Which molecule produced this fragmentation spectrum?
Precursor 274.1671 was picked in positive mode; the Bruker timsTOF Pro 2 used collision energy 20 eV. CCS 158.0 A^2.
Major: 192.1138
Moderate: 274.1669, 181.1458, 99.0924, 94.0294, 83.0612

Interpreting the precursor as [M+H]+ gives M = 274.1671 - 1.0073, i.e. 273.1598 Da.
10 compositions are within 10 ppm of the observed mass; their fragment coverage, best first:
C11H20FN5O2 -1.0 ppm, 100%
C14H19N5O +3.2 ppm, 100%
C12H24N3O2P -2.9 ppm, 25%
C11H23N5OS -9.2 ppm, 25%
Coverage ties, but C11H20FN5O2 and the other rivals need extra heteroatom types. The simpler C14H19N5O is right (+3.2 ppm; RDBE 8).
Main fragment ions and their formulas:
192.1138 C10H14N3O+, loss of C4H6N2
181.1458 C9H17N4+, loss of C5H3NO
99.0924 C5H11N2+, loss of C9H9N3O
94.0294 C5H4NO+, loss of C9H16N4
83.0612 C4H7N2+, loss of C10H13N3O
Give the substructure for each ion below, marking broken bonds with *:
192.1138 *C1CN(C(=O)c2cc[nH]c2)CCN1C
181.1458 *N1CCN(C)C(c2nccn2C)C1
99.0924 *C1CN(*)CCN1C
94.0294 *C(=O)c1cc[nH]c1
Confirmed: CN1CCN(C(=O)c2cc[nH]c2)CC1c1nccn1C (C14H19N5O).
